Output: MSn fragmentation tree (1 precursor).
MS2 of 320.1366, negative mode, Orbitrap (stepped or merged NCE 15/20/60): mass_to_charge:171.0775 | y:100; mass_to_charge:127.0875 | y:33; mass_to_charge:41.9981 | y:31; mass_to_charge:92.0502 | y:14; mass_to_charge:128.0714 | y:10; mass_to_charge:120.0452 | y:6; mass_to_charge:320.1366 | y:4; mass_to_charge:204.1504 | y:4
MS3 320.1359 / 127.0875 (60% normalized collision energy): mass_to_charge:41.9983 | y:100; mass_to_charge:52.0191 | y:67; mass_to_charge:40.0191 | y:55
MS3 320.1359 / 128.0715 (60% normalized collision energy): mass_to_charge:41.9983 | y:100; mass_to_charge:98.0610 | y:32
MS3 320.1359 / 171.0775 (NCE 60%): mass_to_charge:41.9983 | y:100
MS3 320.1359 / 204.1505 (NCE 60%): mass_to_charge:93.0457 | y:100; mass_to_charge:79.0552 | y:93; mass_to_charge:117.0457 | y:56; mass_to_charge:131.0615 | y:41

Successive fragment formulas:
C14H18N5O4-, minus C8H7N3O3 gives C6H11N2O-
C14H18N5O4-, minus C8H8N4O2 gives C6H10NO2-
C14H18N5O4-, minus C7H7N3O gives C7H11N2O3-
What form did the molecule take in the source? [M-H]-
Which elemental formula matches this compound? C14H19N5O4
Structure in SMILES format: [N-]=[N+]=Nc1ccccc1COC(=O)NCCCCC(N)C(=O)O
